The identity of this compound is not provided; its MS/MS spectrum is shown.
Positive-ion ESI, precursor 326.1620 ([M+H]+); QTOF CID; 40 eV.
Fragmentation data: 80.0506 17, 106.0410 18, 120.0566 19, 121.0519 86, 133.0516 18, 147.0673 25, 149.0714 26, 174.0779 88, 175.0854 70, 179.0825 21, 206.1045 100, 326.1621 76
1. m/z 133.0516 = C6H5N4+
2. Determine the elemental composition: C17H19N5O2
3. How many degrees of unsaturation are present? 11
4. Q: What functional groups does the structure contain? methoxy; aniline nitrogen; benzene ring; morpholine; pyrimidine
5. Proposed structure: COCc1cc(N2CCOC(c3ccccc3)C2)n2ncnc2n1
